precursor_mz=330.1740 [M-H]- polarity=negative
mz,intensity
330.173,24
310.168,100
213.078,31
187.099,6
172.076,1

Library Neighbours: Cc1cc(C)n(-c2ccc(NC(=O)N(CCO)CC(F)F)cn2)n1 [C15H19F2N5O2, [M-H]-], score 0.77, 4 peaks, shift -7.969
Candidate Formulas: C17H22FN5O (+1.3 ppm), C16H29NO4S (-1.4 ppm), C20H21N5 (+4.8 ppm), C16H26FNO5 (+5.4 ppm), C17H27F2NOS (+9.5 ppm); 25 CHNOPSFCl formulas within 10 ppm
Formula: C17H22FN5O
Fragments: 310.168 C17H20N5O-; 213.078 C11H9N4O-; 187.099 C10H11N4-
Neutral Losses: FH (hydrogen fluoride) to 310.168
Smiles: Cc1cc(C)n(-c2ccc(NC(=O)N3CCCC(C)(F)C3)cn2)n1
Instrument: Bruker timsTOF Pro 2
Collision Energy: stepped 20/40/60 eV
Ccs: 200.2
